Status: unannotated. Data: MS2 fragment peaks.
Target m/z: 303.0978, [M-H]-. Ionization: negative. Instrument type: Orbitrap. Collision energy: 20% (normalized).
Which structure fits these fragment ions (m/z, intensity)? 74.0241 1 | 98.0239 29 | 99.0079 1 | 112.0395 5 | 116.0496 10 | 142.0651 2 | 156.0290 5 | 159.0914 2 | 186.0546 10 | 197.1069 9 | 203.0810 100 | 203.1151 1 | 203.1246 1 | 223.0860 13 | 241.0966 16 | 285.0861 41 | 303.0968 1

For [M-H]- the neutral molecule weighs 303.0978 + 1.0073 = 304.1051.
Tolerance 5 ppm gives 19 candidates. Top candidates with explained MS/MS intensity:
C10H17ClN6O3 0.0 ppm, 60%
C9H17N6O4P +0.6 ppm, 70%
C13H18F2N2O2S -2.1 ppm, 80%
C15H16N2O5 -2.8 ppm, 99%
C7H18ClFN6O4 -3.7 ppm, 79%
Fragment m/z 186.0546 (C11H8NO2-) is derivable from C15H16N2O5 only; C13H18F2N2O2S lacks the atoms for it.
The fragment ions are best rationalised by C15H16N2O5 (delta -2.8 ppm, RDBE 9).
So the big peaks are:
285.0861 C15H13N2O4-, loss of water (H2O)
241.0966 C14H13N2O2-, loss of CH2O3
223.0860 C14H11N2O-, loss of CH4O4
203.0810 C11H11N2O2-, loss of C4H4O3
197.1069 C13H13N2-, loss of C2H2O5
186.0546 C11H8NO2-, loss of C4H7NO3
156.0290 C6H6NO4-, loss of C9H9NO
116.0496 C8H6N-, loss of C7H9NO5
98.0239 C4H4NO2-, loss of C11H11NO3
Candidate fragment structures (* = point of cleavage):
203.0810 *NC(Cc1c[nH]c2ccccc12)C(=O)O
186.0546 *C(Cc1c[nH]c2ccccc12)C(=O)O
116.0496 *c1c[nH]c2ccccc12
98.0239 *NC(=O)CCC(*)=O
Annotated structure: N-(3-carboxypropanoyl)tryptophan (C15H16N2O5), O=C(O)CCC(=O)NC(Cc1c[nH]c2ccccc12)C(=O)O
Predicted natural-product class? Amino acids and Peptides > Small peptides
It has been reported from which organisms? Glycine max
